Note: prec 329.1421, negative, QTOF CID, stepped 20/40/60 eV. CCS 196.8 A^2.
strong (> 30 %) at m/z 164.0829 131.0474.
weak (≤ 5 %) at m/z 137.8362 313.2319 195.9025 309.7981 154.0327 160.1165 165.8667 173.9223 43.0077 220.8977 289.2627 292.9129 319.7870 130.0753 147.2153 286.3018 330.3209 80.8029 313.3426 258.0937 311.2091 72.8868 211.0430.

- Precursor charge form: [M-H]-
- Elemental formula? C17H19FN4O2
- Report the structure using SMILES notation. C(C)(NC(=O)Nc1ccnc(C(=O)N(C)C)c1)c1ccc(F)cc1
- Name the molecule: 4-({[(1R)-1-(4-fluorophenyl)ethyl]carbamoyl}amino)-N,N-dimethylpyridine-2-carboxamide
